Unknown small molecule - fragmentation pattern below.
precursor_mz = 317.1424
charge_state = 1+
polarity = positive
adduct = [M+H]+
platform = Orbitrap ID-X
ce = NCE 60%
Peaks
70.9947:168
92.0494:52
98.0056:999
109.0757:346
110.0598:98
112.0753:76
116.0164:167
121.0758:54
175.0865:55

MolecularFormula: C16H20N4OS
Identify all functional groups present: amide; tertiary amine; pyridine; piperidine; thiazole
Structure, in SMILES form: Cc1cccc(NC(=O)C2CCCN(Cc3cscn3)C2)n1
